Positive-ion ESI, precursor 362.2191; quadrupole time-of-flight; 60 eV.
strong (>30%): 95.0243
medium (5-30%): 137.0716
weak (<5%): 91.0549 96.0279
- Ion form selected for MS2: [M+H]+
- What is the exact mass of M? 361.2114
- Which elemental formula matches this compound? C18H27N5O3
- Major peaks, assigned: 137.0716 C7H9N2O+; 95.0243 C4H3N2O+
- What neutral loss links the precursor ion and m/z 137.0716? C11H19N3O2
- Structure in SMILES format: C12(C(N)=O)CC(CNC(=O)c3cnn(C(C)C)c3)(C1)OC21CCNCC1
